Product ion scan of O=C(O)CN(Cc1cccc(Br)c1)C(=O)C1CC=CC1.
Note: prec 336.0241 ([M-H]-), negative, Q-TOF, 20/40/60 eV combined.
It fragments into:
78.920, 100 (Br-)
109.066, 8 (C7H9O-)
168.966, 21 (C7H6Br-)
241.984, 28 (C9H9BrNO2-)
292.034, 10 (C14H15BrNO-)
336.025, 61 (C15H15BrNO3-)
